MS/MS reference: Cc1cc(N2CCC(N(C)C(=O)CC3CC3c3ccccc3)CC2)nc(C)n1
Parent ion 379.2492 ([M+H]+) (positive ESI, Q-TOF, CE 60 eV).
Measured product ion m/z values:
91.0550:6[C7H7+] 107.0613:8[C6H7N2+] 108.0686:7[C6H8N2+] 131.0865:5[C10H11+] 136.0876:100[C7H10N3+] 148.0884:4[C8H10N3+] 150.1031:9[C8H12N3+] 162.1033:9[C9H12N3+] 190.1345:29[C11H16N3+] 191.1334:7 219.1614:11[C12H19N4+]
Ion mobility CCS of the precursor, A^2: 186.3
